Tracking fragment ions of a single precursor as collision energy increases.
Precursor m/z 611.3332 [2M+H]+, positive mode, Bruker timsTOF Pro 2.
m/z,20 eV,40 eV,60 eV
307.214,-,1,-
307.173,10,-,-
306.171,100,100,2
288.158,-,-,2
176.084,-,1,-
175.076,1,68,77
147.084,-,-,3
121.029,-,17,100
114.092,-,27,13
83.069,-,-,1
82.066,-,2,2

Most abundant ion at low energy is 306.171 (C17H24NO4+); at high energy it is 121.029 (C7H5O2+).
Which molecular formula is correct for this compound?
C17H23NO4
Output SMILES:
COC1CC(CO)N(C(=O)c2ccc(OCC3CC3)cc2)C1
